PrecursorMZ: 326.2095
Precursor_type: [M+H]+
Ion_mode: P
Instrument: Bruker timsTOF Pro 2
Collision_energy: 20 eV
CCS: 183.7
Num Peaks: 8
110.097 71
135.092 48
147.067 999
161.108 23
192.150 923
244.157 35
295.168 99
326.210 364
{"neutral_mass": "325.2015", "fragments": "295.168 C16H19N6+, 192.150 C11H18N3+, 147.067 C7H7N4+", "neutral_losses": "CH5N (methylamine) to 295.168", "formula": "C17H23N7", "smiles": "CN(CC1CCCN(C)C1c1ccnn1C)c1cnc(C#N)cn1"}
